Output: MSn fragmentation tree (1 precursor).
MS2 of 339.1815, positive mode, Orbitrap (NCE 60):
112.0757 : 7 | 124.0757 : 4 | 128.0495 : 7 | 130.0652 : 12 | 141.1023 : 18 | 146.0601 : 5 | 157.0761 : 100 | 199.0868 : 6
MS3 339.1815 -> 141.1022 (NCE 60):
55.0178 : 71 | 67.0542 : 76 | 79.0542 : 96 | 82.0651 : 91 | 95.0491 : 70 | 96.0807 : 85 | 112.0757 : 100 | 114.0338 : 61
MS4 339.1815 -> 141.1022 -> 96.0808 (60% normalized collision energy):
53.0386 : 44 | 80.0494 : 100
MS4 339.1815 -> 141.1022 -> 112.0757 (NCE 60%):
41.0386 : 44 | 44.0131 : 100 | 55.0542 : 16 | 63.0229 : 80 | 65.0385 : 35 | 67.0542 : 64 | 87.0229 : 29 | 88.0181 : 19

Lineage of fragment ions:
C19H23N4O2+ -(C12H10N2O)-> C7H13N2O+ -(CH3NO)-> C6H10N+
C19H23N4O2+ -(C12H10N2O)-> C7H13N2O+ -(CH3N)-> C6H10NO+
Q: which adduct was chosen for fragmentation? [M+H]+. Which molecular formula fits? C19H22N4O2. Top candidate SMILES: O=C1CC2(CCN(C(=O)CCc3cnn(-c4ccccc4)c3)C2)CN1.
